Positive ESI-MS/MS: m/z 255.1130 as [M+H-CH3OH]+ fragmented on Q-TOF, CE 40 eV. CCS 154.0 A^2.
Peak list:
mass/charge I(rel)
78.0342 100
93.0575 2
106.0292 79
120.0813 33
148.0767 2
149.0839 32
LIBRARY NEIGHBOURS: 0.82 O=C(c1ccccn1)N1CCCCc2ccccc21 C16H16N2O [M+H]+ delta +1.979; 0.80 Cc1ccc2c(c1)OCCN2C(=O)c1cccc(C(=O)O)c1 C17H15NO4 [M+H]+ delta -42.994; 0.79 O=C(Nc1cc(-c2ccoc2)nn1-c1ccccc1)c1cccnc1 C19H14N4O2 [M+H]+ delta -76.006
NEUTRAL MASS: 286.1317
FORMULA: C16H18N2O3
SMILES: COCc1ccc(C2CCCN2C(=O)c2cccnc2)o1
